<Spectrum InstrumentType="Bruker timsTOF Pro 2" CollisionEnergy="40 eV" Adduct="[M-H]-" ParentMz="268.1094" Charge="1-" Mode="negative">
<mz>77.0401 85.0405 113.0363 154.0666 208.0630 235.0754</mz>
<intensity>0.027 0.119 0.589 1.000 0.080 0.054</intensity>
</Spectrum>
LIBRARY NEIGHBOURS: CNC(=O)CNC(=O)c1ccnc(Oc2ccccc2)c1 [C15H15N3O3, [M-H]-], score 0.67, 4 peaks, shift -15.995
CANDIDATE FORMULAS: C7H17ClFN7O (-0.1 ppm), C15H15N3O2 (+0.9 ppm), C9H21Cl2N5 (-2.7 ppm), C9H20ClN3O4 (+9.1 ppm); 19 CHNOPSFCl formulas within 10 ppm
FORMULA: C15H15N3O2
FRAGMENTS: 235.0754 C14H9N3O-; 208.0630 C13H8N2O-; 154.0666 C11H8N-; 113.0363 C4H5N2O2-; 85.0405 C3H5N2O-
NAME: (2S)-2-[(5-phenylpyridin-3-yl)formamido]propanamide
SMILES: CC(NC(=O)c1cncc(-c2ccccc2)c1)C(N)=O
